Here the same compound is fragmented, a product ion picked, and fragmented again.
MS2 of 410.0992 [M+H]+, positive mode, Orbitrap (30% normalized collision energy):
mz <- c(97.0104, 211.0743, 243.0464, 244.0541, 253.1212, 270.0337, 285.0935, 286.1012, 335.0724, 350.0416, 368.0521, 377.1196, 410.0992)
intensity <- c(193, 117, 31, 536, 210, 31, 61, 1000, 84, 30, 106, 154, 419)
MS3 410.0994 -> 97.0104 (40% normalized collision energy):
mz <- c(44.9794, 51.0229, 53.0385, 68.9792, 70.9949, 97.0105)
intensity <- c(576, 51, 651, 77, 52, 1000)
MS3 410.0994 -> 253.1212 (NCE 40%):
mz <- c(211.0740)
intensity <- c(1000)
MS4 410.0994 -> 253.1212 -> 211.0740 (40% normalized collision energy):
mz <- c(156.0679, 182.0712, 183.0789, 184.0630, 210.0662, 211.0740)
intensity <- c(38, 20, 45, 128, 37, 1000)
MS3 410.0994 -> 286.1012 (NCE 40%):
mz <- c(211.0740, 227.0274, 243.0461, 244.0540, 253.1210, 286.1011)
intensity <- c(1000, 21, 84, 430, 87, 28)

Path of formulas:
C21H20N3O2S2+ -(C16H15N3O2S)-> C5H5S+
C21H20N3O2S2+ -(C6H4OS)-> C15H16N3OS+
- Top-ranked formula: C21H19N3O2S2
- Give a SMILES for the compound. N1(C(C)C)C(=O)c2cccnc2Sc2cc(NC(=O)Cc3ccsc3)ccc21
